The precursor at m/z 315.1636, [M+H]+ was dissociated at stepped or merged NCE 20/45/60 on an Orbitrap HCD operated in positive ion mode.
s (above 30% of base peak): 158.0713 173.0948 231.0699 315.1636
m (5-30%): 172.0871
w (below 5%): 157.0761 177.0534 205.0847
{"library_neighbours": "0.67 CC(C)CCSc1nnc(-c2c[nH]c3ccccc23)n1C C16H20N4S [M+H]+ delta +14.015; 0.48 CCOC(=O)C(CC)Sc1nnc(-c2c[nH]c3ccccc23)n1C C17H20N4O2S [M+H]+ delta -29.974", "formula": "C17H22N4S", "precursor_ion": "C17H23N4S+", "groups": "thioether; benzene ring; indole", "smiles": "CCCCCCSc1nnc2c(n1)[nH]c1ccc(CC)cc12", "name": "8-ethyl-3-(hexylsulfanyl)-5H-[1,2,4]triazino[5,6-b]indole"}
